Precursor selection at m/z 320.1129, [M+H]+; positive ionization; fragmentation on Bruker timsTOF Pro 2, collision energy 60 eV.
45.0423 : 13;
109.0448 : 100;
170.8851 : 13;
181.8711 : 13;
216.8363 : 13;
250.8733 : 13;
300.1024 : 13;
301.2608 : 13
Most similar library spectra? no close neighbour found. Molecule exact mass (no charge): 319.1042. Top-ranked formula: C17H18FNO2S. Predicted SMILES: CN(Cc1cccc(F)c1)C(=O)Cc1ccc(S(C)=O)cc1.
